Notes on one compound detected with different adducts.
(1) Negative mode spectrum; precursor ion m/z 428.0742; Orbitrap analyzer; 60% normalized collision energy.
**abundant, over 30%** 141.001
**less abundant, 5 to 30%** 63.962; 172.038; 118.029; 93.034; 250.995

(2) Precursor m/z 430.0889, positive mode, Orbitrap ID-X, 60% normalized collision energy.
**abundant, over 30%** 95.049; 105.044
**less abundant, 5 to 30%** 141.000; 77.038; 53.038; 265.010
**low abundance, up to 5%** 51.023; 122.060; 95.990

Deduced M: 429.0815 from 428.0742 as [M-H]-, 429.0816 from 430.0889 as [M+H]+.
FORMULA: C20H19N3O4S2
FRAGMENTS: from the [M-H]- precursor, 250.995 C10H7N2O2S2-, 63.962 O2S-
SMILES: c1(S(=O)(=O)c2ccc(SCC(=O)Nc3ccc(OCC)cc3)nn2)ccccc1
NAME: 2-{[6-(BENZENESULFONYL)PYRIDAZIN-3-YL]SULFANYL}-N-(4-ETHOXYPHENYL)ACETAMIDE
